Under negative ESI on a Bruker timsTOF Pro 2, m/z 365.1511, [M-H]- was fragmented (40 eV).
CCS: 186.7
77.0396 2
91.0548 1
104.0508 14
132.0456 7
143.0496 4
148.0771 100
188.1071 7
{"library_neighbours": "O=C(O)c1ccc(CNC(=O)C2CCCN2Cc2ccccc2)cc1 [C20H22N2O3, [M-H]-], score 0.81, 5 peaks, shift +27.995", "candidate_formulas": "C21H22N2O4 (+1.1 ppm), C16H31ClN2OS2 (+4.8 ppm), C15H27ClN2O6 (+7.1 ppm), C12H25F3N2O7 (-8.2 ppm), C17H32ClO2PS (+9.5 ppm); 82 CHNOPSFCl formulas within 10 ppm", "formula": "C21H22N2O4", "smiles": "CC(=O)N1CCc2ccccc2C1CC(=O)NCc1cccc(C(=O)O)c1", "name": "3-{[2-(2-acetyl-1,2,3,4-tetrahydroisoquinolin-1-yl)acetamido]methyl}benzoic acid"}
